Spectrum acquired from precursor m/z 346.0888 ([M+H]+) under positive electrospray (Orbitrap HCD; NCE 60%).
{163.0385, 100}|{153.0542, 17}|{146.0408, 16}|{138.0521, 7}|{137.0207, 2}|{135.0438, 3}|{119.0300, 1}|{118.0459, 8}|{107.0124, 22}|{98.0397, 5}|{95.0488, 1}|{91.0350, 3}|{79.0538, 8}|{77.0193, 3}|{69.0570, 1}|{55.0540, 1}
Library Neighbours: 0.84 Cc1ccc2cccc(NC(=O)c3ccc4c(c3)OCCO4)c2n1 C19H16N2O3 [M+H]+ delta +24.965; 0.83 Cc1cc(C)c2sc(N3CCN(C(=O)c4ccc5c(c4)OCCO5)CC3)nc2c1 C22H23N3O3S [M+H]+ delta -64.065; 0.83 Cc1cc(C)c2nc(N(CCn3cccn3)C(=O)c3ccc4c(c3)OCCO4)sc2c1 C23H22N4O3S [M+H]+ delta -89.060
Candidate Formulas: C15H14F3NO5 (-2.6 ppm), C11H20ClNO9 (-3.3 ppm), C12H14F2N5O3P (+3.7 ppm), C13H22ClF2NOS2 (+4.6 ppm); 41 CHNOPSFCl formulas within 5 ppm
Formula: C15H14F3NO5
Groups: carboxylic acid, amide, benzene ring, pyrrolidine, trifluoromethyl
Smiles: O=C(c1ccc2c(c1)OCCO2)N1CCC(C(=O)O)(C(F)(F)F)C1
